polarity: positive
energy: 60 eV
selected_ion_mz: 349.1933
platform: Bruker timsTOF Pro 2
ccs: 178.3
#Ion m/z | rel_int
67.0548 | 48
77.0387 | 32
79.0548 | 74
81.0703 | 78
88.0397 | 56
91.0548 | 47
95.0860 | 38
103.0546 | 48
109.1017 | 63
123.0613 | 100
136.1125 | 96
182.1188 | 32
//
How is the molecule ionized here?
[M+H]+
Neutral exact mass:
348.1849
Molecular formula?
C19H25FN2O3
Neutral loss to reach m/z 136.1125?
C10H12FNO3
Elucidated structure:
O=C(CN1C(C(=O)O)CC2CCCCC21)NCCc1ccc(F)cc1
